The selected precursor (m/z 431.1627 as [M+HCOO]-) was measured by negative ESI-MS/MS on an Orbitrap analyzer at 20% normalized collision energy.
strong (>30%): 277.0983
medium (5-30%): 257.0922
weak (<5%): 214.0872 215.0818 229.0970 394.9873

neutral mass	386.1642
candidate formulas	C21H23FN2O4 (+0.8 ppm), C18H28Cl2N4O (+1.2 ppm), C16H33Cl2N2O2P (-3.0 ppm); 49 CHNOPSFCl formulas within 5 ppm
formula	C21H23FN2O4
precursor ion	C22H24FN2O6-
smiles	CC(NC(=O)C(Cc1ccccc1)NC(=O)OCc1ccccc1)C(=O)CF
